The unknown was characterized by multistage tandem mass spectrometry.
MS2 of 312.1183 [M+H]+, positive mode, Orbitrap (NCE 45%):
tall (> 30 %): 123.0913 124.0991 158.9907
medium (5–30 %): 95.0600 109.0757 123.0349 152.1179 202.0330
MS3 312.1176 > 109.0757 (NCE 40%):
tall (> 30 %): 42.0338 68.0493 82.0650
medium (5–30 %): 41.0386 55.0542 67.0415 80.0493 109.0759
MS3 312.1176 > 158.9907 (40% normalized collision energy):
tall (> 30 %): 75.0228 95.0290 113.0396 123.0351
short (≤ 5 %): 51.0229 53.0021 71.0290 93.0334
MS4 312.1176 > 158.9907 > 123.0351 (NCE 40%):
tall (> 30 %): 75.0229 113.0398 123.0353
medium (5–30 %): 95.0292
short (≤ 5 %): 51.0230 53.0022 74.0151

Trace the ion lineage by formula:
C14H19FN3O2S+ -(C8H10FNO2S)-> C6H9N2+
C14H19FN3O2S+ -(C8H15N3)-> C6H4FO2S+
Formula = C14H18FN3O2S
Smiles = O=S(=O)(c1ccc(F)cc1)N(C)Cc1cn(CC)nc1C
